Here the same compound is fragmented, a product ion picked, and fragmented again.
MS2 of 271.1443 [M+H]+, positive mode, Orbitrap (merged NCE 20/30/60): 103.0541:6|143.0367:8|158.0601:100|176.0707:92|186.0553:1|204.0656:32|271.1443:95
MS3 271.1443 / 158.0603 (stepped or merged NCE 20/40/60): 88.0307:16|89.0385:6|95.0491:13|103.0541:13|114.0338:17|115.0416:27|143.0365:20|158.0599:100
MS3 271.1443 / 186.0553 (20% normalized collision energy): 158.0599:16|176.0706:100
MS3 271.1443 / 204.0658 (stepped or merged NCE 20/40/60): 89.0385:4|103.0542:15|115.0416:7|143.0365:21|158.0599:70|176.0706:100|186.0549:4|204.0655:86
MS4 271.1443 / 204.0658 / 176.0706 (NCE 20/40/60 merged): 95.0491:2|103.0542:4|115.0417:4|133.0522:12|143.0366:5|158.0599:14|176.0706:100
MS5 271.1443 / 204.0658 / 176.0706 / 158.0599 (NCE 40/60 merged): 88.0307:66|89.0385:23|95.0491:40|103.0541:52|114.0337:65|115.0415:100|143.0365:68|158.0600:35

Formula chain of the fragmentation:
C16H19N2O2+, minus C6H11NO gives C10H8NO+
C16H19N2O2+, minus C5H11N gives C11H8NO2+
Candidate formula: C16H18N2O2. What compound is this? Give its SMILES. COc1ccc2nc(C(=O)N3CCCCC3)ccc2c1.
